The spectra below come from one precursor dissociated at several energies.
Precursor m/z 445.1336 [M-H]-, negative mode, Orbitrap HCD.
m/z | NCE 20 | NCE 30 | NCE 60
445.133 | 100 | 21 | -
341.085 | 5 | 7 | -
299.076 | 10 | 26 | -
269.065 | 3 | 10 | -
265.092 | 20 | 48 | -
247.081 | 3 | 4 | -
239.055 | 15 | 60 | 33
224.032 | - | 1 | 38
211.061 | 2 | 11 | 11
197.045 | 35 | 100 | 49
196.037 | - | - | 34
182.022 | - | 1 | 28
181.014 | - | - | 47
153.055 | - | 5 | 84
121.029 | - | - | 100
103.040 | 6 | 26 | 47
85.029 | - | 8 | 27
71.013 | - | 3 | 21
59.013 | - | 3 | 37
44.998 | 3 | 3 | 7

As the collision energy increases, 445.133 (C19H25O12-) gives way to 121.029 (C7H5O2-) as the dominant ion.
fragments	299.076 C13H15O8-; 265.092 C10H17O8-; 239.055 C11H11O6-; 224.032 C10H8O6-; 211.061 C10H11O5-; 197.045 C9H9O5-; 196.037 C9H8O5-; 182.022 C8H6O5-
formula	C19H26O12
smiles	COc1cc(C(=O)OCC2OC(OC(C)(C)C(=O)O)C(O)C(O)C2O)cc(OC)c1O
